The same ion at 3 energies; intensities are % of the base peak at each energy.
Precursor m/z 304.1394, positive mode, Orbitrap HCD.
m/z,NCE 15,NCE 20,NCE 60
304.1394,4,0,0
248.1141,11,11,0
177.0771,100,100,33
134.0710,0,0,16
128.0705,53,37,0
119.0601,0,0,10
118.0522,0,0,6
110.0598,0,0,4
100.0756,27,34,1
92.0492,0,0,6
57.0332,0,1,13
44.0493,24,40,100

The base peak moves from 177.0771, C8H9N4O+, at the lowest energy to 44.0493, C2H6N+, at the highest.
{"adduct": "[M+H]+", "fragments": "248.1141 C11H14N5O2+, 177.0771 C8H9N4O+, 134.0710 C7H8N3+, 128.0705 C6H10NO2+, 100.0756 C5H10NO+, 57.0332 C3H5O+, 44.0493 C2H6N+", "formula": "C14H17N5O3", "name": "N-[3-(5-oxo-4,5-dihydro-1H-1,2,4-triazol-3-yl)phenyl]-2-propanamidopropanamide", "smiles": "CCC(=O)NC(C)C(=O)Nc1cccc(-c2n[nH]c(=O)[nH]2)c1"}
